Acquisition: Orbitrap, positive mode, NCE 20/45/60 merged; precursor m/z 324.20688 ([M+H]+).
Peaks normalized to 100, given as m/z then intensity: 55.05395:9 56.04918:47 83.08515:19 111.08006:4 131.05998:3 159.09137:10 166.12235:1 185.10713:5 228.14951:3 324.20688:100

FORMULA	C20H25N3O
SMILES	C1CC1c1nc2ccccc2n1C1CN(C(=O)CC2CCCC2)C1
